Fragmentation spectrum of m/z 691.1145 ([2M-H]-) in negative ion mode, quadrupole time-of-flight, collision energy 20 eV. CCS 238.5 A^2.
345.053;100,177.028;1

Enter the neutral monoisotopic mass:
346.0599
Suggest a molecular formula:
C14H13F3N2O3S
PRECURSOR_FORMULA:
C28H25F6N4O6S2-
